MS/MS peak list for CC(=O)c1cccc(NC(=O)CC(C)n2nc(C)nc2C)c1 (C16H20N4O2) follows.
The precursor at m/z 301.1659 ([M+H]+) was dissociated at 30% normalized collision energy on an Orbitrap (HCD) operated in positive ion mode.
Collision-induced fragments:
301.1647 , 11 [C16H21N4O2+]
204.1015 , 19 [C12H14NO2+]
166.0973 , 15 [C8H12N3O+]
162.0910 , 8 [C10H12NO+]
162.0547 , 41 [C9H8NO2+]
98.0711 , 100 [C4H8N3+]
69.0334 , 6 [C4H5O+]
